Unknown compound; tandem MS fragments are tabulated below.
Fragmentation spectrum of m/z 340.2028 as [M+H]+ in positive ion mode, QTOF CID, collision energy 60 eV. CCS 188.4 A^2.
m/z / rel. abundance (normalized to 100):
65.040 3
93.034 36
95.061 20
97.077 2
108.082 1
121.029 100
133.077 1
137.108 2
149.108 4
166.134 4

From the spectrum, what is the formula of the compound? C20H25N3O2
Inferred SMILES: Cn1cc(CC2CCN(C(=O)c3ccc(OCC4CC4)cc3)C2)cn1
